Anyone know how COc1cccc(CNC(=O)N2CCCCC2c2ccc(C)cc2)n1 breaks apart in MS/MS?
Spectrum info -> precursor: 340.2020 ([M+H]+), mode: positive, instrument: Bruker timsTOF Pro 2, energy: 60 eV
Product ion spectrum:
{131.0850, 32} "C10H11+";
{129.0702, 14} "C10H9+";
{122.0603, 100} "C7H8NO+";
{119.0496, 26};
{107.0371, 17} "C6H5NO+";
{105.0703, 100} "C8H9+";
{94.0656, 17} "C6H8N+";
{92.0499, 14} "C6H6N+";
{91.0546, 60} "C7H7+";
{79.0547, 22} "C6H7+";
{79.0423, 11} "C5H5N+";
{77.0391, 33} "C6H5+"
